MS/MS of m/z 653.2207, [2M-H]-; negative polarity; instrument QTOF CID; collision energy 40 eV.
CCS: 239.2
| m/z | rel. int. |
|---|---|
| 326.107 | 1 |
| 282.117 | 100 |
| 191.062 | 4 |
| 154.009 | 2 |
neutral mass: 327.1140
formula: C15H21NO5S
fragments: 282.117 C14H20NO3S-
smiles: COC1CCCCC1NS(=O)(=O)c1ccc(CC(=O)O)cc1
